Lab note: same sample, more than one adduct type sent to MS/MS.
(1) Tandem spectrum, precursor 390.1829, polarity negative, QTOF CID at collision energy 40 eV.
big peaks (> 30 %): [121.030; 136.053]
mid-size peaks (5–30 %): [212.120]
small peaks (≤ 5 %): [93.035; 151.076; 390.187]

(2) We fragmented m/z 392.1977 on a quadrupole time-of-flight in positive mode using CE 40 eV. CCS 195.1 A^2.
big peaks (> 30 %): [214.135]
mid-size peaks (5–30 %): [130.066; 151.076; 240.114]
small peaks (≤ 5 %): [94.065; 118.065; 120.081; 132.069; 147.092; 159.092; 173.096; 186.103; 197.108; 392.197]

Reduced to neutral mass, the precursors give 391.1902 from 390.1829 as [M-H]-, 391.1904 from 392.1977 as [M+H]+.
- Empirical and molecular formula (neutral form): C23H25N3O3
- Peak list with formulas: from the [M-H]- precursor, 212.120 C13H14N3-; 121.030 C7H5O2-; 93.035 C6H5O-
- Which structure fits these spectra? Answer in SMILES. COc1ccc(CC(=O)Nc2c(C)c(C3CC3)nn2-c2ccccc2)cc1OC
